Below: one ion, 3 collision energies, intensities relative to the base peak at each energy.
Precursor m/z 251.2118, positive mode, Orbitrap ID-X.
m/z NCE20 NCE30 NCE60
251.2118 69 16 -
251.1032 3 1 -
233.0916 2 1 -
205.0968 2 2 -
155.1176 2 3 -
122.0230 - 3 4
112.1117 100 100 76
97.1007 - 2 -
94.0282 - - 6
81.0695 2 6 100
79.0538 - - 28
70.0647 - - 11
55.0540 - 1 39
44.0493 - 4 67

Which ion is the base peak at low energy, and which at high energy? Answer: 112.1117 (C7H14N+) and 81.0695 (C6H9+), respectively.
1. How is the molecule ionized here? [M+H-H2O]+
2. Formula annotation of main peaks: 112.1117 C7H14N+; 81.0695 C6H9+; 79.0538 C6H7+; 70.0647 C4H8N+; 55.0540 C4H7+; 44.0493 C2H6N+
3. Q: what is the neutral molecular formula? C15H28N2O2
4. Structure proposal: CN(CC1(O)CCCC1)C(=O)NC1CCCCCC1
